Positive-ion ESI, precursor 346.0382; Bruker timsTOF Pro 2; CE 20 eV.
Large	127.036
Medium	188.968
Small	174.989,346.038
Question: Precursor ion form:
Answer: [M+H]+
Question: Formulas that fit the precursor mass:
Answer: C14H13F2NO3S2 (+1.3 ppm), C17H13ClNO3P (-3.6 ppm), C9H13F6NO2S2 (+5.0 ppm), C11H9ClFN5O5 (+9.6 ppm); 108 CHNOPSFCl formulas within 10 ppm
Question: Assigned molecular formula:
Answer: C14H13F2NO3S2
Question: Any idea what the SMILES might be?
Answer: CN(Cc1ccc(F)c(F)c1)C(=O)c1sccc1S(C)(=O)=O
